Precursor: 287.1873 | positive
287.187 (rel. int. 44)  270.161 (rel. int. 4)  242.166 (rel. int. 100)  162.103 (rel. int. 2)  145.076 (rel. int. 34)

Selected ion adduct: [M+H]+. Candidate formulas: C8H24ClFN8 (+1.3 ppm), C16H22N4O (+2.3 ppm), C16H30S2 (+4.0 ppm), C15H27ClN2O (-4.1 ppm), C13H26N4OS (-9.5 ppm); 11 CHNOPSFCl formulas within 10 ppm. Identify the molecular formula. C16H22N4O. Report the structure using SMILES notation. N(Cc1cn2c(C)cccc2n1)C1(C(N)=O)CCCCC1. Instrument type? Bruker timsTOF Pro 2. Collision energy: 20 eV. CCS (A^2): 168.5.
